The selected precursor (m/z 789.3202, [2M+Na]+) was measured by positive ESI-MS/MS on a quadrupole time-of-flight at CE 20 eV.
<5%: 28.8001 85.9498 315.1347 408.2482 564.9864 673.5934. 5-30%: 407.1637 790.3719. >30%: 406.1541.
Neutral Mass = 383.1667
Formula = C21H25N3O2S
Rdbe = 11
